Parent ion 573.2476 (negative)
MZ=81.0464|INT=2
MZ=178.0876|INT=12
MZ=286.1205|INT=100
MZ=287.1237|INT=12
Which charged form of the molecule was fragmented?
[2M-H]-
Proposed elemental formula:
C15H17N3O3
Candidate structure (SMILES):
Cc1nc(C(=O)Nc2ccc(CC(C)C(=O)O)cc2)c[nH]1
Instrument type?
Bruker timsTOF Pro 2
Which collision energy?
stepped 20/40/60 eV
Collision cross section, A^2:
224.1
